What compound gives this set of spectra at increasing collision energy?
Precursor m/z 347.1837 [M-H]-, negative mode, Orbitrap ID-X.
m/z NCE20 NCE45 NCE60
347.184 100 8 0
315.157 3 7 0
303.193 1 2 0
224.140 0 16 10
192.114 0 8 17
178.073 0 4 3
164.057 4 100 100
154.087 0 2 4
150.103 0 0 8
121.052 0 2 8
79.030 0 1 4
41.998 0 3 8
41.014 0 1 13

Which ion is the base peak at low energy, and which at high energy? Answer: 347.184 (C16H23N6O3-) and 164.057 (C6H6N5O-), respectively.
Formula: C16H24N6O3
Smiles: COC(=O)C1CCN(CCCNc2nc3c(cnn3C)c(=O)[nH]2)CC1
